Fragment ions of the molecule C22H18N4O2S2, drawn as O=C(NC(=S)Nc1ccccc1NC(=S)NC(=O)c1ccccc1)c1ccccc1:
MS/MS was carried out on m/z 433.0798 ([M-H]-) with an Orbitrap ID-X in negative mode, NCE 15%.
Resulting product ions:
medium | 270.0707
strong | 236.0830; 149.0180
